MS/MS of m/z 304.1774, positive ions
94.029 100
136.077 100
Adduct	[M+H]+
Formula	C15H21N5O2
Smiles	CC(C)n1cccc1C(=O)N1CCC(O)(Cn2ccnn2)C1
Instrument	Bruker timsTOF Pro 2
Collision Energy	40 eV
Ccs	171.4
